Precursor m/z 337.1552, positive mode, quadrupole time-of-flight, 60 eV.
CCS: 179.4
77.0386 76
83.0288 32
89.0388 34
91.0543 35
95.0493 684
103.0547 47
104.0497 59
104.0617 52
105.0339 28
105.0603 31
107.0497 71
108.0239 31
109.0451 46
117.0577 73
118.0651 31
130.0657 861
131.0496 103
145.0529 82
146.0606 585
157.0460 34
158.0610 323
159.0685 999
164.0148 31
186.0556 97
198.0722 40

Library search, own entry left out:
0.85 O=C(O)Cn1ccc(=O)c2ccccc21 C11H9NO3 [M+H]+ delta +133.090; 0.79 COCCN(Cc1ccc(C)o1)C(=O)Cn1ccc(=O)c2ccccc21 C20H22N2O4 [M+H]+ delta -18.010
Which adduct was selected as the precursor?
[M+H]+
Formula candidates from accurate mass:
C13H25F4O3P (+0.5 ppm), C13H26ClN4O2P (-0.8 ppm), C20H20N2O3 (+1.6 ppm), C17H24N2O3S (-8.4 ppm), C13H25N2O6P (+8.6 ppm); 51 CHNOPSFCl formulas within 10 ppm
What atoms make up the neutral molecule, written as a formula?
C20H20N2O3
Precursor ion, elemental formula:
C20H21N2O3+
For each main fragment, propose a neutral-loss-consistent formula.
186.0556 C11H8NO2+; 159.0685 C10H9NO+; 158.0610 C10H8NO+; 146.0606 C9H8NO+; 145.0529 C9H7NO+; 131.0496 C9H7O+; 130.0657 C9H8N+; 95.0493 C6H7O+
Inferred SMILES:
Cc1ccc(CN(C(=O)Cn2ccc(=O)c3ccccc32)C2CC2)o1
